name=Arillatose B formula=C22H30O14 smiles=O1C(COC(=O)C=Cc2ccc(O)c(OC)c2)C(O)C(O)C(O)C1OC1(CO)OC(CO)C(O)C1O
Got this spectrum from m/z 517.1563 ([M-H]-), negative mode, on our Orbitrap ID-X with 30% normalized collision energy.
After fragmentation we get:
59.014: 2 <C2H3O2->
71.014: 3 <C3H3O2->
87.009: 5 <C3H3O3->
89.024: 4 <C3H5O3->
101.024: 4 <C4H5O3->
113.024: 4 <C5H5O3->
134.037: 4 <C8H6O2->
149.061: 3 <C9H9O2->
160.017: 2 <C9H4O3->
175.040: 74 <C10H7O3->
193.050: 100 <C10H9O4->
235.060: 27 <C12H11O5->
265.071: 10 <C13H13O6->
295.081: 14 <C14H15O7->
337.091: 6
517.155: 3 <C22H29O14->
